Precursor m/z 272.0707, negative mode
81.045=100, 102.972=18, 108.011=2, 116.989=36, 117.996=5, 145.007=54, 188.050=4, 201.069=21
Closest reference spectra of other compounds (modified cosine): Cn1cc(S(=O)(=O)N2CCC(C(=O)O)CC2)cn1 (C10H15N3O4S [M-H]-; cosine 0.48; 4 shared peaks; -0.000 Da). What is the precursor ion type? [M-H]-. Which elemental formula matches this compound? C10H15N3O4S. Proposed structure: CCN(C1(C(=O)O)CC1)S(=O)(=O)c1cnn(C)c1. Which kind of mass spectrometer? Bruker timsTOF Pro 2. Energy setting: 40 eV. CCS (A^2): 176.8.
